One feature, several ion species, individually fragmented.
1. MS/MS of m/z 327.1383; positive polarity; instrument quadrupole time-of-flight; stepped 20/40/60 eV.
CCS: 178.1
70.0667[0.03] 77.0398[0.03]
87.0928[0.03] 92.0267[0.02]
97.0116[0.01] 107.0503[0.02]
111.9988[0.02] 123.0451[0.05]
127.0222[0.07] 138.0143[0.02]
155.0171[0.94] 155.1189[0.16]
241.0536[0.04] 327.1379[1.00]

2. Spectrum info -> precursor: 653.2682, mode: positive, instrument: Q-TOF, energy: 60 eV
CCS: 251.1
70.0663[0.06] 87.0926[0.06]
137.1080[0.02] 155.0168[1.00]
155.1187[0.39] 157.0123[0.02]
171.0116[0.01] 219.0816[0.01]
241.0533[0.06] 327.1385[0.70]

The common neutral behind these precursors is 326.1310 from 327.1383 as [M+H]+; 326.1305 from 653.2682 as [2M+H]+.
{"formula": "C15H22N2O4S", "fragments": "from the [M+H]+ precursor, 241.0536 C11H13O4S+; 155.1189 C8H15N2O+; 155.0171 C7H7O2S+; 127.0222 C6H7OS+; 87.0928 C4H11N2+", "smiles": "C1C(N)CCN1C(=O)C(C)CS(=O)(=O)c1ccc(OC)cc1"}
